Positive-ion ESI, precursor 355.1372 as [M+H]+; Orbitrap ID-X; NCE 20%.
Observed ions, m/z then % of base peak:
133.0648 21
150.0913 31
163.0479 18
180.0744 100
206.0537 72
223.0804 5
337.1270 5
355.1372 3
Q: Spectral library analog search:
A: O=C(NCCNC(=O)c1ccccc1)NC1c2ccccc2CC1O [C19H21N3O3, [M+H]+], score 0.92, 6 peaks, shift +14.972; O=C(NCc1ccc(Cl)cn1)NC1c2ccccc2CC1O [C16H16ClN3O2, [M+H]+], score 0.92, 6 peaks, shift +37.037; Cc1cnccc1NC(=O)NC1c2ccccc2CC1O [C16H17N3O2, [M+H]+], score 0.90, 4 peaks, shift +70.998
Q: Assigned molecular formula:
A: C16H17F3N4O2
Q: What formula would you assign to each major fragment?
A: 337.1270 C16H16F3N4O+, 223.0804 C7H10F3N4O+, 206.0537 C7H7F3N3O+, 180.0744 C6H9F3N3+, 163.0479 C6H6F3N2+, 150.0913 C9H12NO+, 133.0648 C9H9O+
Q: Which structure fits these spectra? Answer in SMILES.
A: O=C(NCc1nccn1CC(F)(F)F)NC1c2ccccc2CC1O
